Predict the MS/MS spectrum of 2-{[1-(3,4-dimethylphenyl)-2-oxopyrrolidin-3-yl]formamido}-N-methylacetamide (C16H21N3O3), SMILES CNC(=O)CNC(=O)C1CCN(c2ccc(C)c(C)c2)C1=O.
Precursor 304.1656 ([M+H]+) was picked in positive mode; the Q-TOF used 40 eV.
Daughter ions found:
> 105.070 5 C8H9+,
> 132.081 4 C9H10N+,
> 145.089 3 C10H11N+,
> 146.061 15 C9H8NO+,
> 160.076 3 C10H10NO+,
> 160.112 7 C11H14N+,
> 188.107 68 C12H14NO+,
> 216.102 100 C13H14NO2+
